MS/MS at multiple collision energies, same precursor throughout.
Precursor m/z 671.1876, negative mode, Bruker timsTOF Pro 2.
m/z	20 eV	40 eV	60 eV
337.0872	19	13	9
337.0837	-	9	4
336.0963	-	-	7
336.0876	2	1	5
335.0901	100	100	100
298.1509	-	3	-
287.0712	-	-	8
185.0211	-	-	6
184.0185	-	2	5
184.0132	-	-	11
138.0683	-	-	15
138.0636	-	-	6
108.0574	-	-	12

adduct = [2M-H]-
fragments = 108.0574 C5H6N3-
formula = C15H17ClN4O3
smiles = COc1ccc(C(=O)NCC2CCOC2c2ncn[nH]2)cc1Cl
